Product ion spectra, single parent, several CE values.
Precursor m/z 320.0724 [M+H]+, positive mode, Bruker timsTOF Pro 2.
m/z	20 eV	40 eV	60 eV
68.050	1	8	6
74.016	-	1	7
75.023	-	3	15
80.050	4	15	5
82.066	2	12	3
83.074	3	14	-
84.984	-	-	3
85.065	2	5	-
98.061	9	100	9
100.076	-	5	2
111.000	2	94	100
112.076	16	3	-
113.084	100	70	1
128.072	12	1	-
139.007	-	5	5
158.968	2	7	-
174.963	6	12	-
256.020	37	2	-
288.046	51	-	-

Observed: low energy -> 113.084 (C6H11NO+) base peak; high energy -> 111.000 (C6H4Cl+) base peak.
Fragments	288.046 C12H15ClNO3S+, 256.020 C11H11ClNO2S+, 174.963 C6H4ClO2S+, 128.072 C6H10NO2+, 113.084 C6H11NO+, 112.076 C6H10NO+, 111.000 C6H4Cl+, 98.061 C5H8NO+
Formula	C13H18ClNO4S
Smiles	COCC1CC(OC)CN1S(=O)(=O)c1cccc(Cl)c1
